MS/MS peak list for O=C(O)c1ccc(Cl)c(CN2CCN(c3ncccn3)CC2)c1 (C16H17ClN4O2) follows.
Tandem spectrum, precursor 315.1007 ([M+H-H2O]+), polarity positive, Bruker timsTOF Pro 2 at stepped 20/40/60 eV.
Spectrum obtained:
315.101:714[C16H16ClN4O+] 197.084:627[C10H14ClN2+] 180.058:999[C10H11ClN+] 178.042:86[C10H9ClN+] 140.026:137[C7H7ClN+] 138.011:286[C7H5ClN+] 119.024:225 117.058:82[C8H7N+] 111.000:296[C6H4Cl+]
CCS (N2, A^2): 181.8
